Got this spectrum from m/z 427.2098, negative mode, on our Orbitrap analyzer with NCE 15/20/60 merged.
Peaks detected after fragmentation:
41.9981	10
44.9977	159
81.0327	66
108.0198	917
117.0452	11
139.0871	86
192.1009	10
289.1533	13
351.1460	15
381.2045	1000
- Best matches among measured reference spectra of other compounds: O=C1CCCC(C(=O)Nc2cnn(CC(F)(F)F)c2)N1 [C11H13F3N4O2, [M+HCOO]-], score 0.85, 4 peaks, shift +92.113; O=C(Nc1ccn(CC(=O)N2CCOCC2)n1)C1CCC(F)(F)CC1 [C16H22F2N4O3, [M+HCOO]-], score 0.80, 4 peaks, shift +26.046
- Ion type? [M+HCOO]-
- Formulas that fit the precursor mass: C12H27F5N6O2 (+0.1 ppm), C20H26N6O2 (-0.3 ppm), C15H27ClN10 (+1.9 ppm); 29 CHNOPSFCl formulas within 5 ppm
- Top-ranked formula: C20H26N6O2
- Major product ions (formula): 381.2045 C20H25N6O2-; 139.0871 C7H11N2O-; 108.0198 C4H2N3O-; 81.0327 C3H3N3-
- Neutral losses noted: CH2O2 (formic acid from the adduct) to 381.2045
- Can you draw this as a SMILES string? n1(Cc2ccncc2)cc(NC(=O)C2CCCN(C(=O)N3CCCC3)C2)cn1
